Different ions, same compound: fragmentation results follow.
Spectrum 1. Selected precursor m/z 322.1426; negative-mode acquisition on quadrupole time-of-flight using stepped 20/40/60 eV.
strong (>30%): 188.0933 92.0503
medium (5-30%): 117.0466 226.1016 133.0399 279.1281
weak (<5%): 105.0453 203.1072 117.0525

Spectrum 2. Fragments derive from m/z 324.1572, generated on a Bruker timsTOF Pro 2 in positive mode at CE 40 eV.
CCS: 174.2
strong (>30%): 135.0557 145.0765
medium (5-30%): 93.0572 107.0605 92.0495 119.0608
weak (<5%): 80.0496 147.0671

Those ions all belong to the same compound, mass 323.1499 from 322.1426 as [M-H]-, 323.1499 from 324.1572 as [M+H]+.
Q: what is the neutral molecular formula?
C16H17N7O
Which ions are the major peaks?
from the [M-H]- precursor, 188.0933 C9H10N5-, 133.0399 C7H5N2O-, 117.0466 C7H5N2-, 105.0453 C6H5N2-, 92.0503 C6H6N-
Structural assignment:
CC(NC(=O)NCc1ccncc1)c1nnnn1-c1ccccc1
